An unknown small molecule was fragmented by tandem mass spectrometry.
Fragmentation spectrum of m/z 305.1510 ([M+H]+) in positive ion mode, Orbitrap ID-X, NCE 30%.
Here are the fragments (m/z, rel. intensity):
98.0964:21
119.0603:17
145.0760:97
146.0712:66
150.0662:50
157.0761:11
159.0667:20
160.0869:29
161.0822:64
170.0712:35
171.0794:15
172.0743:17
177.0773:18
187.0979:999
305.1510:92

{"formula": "C17H16N6", "smiles": "Cc1cc2c(N3CC(n4cnc5ccccc54)C3)nccn2n1"}
